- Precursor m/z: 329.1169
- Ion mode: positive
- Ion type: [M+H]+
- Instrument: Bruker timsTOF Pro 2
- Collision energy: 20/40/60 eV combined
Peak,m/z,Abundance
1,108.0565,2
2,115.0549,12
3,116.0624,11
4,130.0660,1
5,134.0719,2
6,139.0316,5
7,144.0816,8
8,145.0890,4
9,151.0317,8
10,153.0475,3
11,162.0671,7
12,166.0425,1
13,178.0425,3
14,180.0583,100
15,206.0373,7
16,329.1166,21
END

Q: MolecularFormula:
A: C17H17ClN4O
Q: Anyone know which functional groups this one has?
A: tertiary amine; benzene ring; pyrazole; aryl chloride
Q: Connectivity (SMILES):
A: Cn1cc(-c2cc(CN3CCc4c(Cl)cccc4C3)on2)cn1
Q: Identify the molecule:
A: 5-chloro-2-{[3-(1-methyl-1H-pyrazol-4-yl)-1,2-oxazol-5-yl]methyl}-1,2,3,4-tetrahydroisoquinoline
